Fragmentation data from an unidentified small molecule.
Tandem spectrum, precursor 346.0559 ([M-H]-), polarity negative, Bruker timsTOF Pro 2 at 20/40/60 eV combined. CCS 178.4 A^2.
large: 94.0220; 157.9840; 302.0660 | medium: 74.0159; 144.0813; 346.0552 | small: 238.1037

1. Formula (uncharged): C17H14FNO4S
2. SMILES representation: O=C(O)c1ccc(S(=O)(=O)N2CC3(CC3)c3ccccc32)c(F)c1
3. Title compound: 4-({1',2'-dihydrospiro[cyclopropane-1,3'-indol]-1'-yl}sulfonyl)-3-fluorobenzoic acid
